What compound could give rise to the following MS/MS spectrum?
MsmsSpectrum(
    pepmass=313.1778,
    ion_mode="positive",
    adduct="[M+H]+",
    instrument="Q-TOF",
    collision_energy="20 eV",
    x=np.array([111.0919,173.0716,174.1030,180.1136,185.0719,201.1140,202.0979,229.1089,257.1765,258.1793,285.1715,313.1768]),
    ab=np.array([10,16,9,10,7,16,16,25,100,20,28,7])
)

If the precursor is [M+H]+, then M = 313.1778 - 1.0073 = 312.1705 Da.
The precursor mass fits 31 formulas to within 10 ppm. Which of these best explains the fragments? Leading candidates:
C8H22ClFN10 +1.2 ppm, 47%
C16H20N6O +2.1 ppm, 90%
C12H25FN2O6 +2.8 ppm, 21%
C16H28N2S2 +3.6 ppm, 25%
C9H25N6O4P +9.7 ppm, 26%
Fragment-based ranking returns C16H20N6O; error = +2.1 ppm, RDBE = 10.
Key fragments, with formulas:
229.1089 C12H13N4O+, loss of C4H8N2
185.0719 C11H9N2O+, loss of C5H12N4
173.0716 C10H9N2O+, loss of C6H12N4
Substructure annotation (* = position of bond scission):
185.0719 *CC(=O)N(CCC#N)c1ccccc1
173.0716 *C(=O)N(CCC#N)c1ccccc1
The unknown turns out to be 2-(5-tert-butyl-1H-1,2,3,4-tetrazol-1-yl)-N-(2-cyanoethyl)-N-phenylacetamide; its formula is C16H20N6O and its SMILES is CC(C)(C)c1nnnn1CC(=O)N(CCC#N)c1ccccc1.
